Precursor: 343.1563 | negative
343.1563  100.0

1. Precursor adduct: [M-H]-
2. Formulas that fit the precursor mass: C21H20N4O (-0.4 ppm), C13H24N6O3S (+1.5 ppm), C16H20F4N4 (+3.4 ppm), C12H29ClN4O3S (-3.8 ppm); 27 CHNOPSFCl formulas within 5 ppm
3. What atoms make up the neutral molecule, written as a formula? C21H20N4O
4. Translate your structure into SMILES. Cn1cc(C(=O)N2CCCC2c2nc3ccccc3[nH]2)c2ccccc21
5. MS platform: Orbitrap ID-X
6. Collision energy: NCE 20%
